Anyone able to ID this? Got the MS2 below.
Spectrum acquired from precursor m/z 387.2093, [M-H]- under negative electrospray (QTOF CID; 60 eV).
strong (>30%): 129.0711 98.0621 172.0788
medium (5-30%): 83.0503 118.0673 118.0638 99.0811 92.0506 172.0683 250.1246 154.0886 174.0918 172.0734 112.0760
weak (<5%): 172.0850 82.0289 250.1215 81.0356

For [M-H]- the neutral molecule weighs 387.2093 + 1.0073 = 388.2166.
Mass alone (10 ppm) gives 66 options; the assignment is C22H29FN2O3, error +0.9 ppm, RDBE 9.
Formulas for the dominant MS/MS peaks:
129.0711 C10H9-, loss of C12H19FN2O3
118.0673 C5H9FNO-, loss of C17H19NO2
99.0811 C6H11O-, loss of C16H17FN2O2
98.0621 C5H8NO-, loss of C17H20FNO2
83.0503 C5H7O-, loss of C17H21FN2O2
Substructure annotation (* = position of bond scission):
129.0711 *c1ccc2c(c1)CCC=C2
118.0673 *NC(=O)C(F)C(C)C
83.0503 *C(=O)C(*)C(C)C
Our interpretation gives N-{[1-(7,8-dihydronaphthalene-2-carbonyl)-4-hydroxypiperidin-4-yl]methyl}-2-fluoro-3-methylbutanamide (C22H29FN2O3): CC(C)C(F)C(=O)NCC1(O)CCN(C(=O)c2ccc3c(c2)CCC=C3)CC1
